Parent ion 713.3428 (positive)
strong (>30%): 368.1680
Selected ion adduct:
[2M+Na]+
Molecular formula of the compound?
C15H22F3N5O
MS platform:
Bruker timsTOF Pro 2
Collision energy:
20 eV
Collision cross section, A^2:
251.2
